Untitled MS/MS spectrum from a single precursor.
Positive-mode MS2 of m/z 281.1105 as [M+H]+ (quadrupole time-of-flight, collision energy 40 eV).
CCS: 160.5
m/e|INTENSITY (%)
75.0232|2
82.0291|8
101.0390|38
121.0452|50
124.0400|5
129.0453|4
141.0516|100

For [M+H]+ the neutral molecule weighs 281.1105 - 1.0073 = 280.1032.
Mass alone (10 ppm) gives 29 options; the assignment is C14H14F2N2O2, error +3.2 ppm, RDBE 8.
Top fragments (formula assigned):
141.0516 C8H7F2+, loss of C6H8N2O2
124.0400 C6H6NO2+, loss of C8H9F2N
121.0452 C8H6F+, loss of C6H9FN2O2
101.0390 C8H5+, loss of C6H10F2N2O2
82.0291 C4H4NO+, loss of C10H11F2NO
Fragment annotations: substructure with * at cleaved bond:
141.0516 *C(C)c1ccc(F)cc1F
124.0400 *C(=O)c1c(C)noc1C
Structure: Cc1noc(C)c1C(=O)NC(C)c1ccc(F)cc1F (C14H14F2N2O2).
